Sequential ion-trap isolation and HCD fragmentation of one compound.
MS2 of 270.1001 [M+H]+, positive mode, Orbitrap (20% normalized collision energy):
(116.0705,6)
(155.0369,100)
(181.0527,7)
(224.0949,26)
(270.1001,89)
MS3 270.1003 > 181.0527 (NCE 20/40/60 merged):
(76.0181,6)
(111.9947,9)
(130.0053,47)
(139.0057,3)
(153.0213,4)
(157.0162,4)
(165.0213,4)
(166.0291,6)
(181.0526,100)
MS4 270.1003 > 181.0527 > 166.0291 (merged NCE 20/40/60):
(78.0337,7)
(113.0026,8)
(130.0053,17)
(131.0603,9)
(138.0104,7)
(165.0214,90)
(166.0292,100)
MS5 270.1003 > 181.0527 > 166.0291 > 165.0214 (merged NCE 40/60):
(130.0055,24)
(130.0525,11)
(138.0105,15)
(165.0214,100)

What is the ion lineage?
C12H17ClN3O2+ -(C3H7NO2)-> C9H10ClN2+ -(CH3)-> C8H7ClN2+ -(H)-> C8H6ClN2+
Top-ranked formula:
C12H16ClN3O2
So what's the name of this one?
2-[4-(5-chloropyridin-2-yl)piperazin-1-yl]propanoic acid
Give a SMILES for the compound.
c1(Cl)ccc(N2CCN(C(C)C(=O)O)CC2)nc1
